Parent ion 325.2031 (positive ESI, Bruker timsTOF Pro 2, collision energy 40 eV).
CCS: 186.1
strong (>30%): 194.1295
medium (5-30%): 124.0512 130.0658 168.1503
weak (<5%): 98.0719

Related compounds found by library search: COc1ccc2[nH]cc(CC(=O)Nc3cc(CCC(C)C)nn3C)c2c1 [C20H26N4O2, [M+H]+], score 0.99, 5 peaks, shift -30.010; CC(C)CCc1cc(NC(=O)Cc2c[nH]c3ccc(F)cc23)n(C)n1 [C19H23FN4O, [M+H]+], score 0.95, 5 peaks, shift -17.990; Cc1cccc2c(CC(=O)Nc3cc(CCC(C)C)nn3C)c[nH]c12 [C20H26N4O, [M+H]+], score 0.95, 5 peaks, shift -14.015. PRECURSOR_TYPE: [M+H]+. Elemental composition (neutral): C19H24N4O. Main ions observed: 194.1295 C10H16N3O+, 168.1503 C9H18N3+, 130.0658 C9H8N+, 124.0512 C5H6N3O+, 98.0719 C4H8N3+. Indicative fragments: 130.0658 = indolylmethyl (quinolinium). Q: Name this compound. 2-(1H-indol-3-yl)-N-[1-methyl-3-(3-methylbutyl)-1H-pyrazol-5-yl]acetamide. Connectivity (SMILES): CC(C)CCc1cc(NC(=O)Cc2c[nH]c3ccccc23)n(C)n1.
